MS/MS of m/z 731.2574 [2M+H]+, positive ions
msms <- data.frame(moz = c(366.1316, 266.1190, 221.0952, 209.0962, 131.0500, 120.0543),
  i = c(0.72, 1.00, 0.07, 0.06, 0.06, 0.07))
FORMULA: C19H18F3NO3
FRAGMENTS: 366.1316 C19H19F3NO3+
SMILES: O=C(NCc1cccc(COCC(F)(F)F)c1)C1COc2ccccc21
NAME: N-({3-[(2,2,2-trifluoroethoxy)methyl]phenyl}methyl)-2,3-dihydro-1-benzofuran-3-carboxamide
INSTRUMENT: Bruker timsTOF Pro 2
COLLISION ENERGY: 20/40/60 eV combined
CCS: 253.1
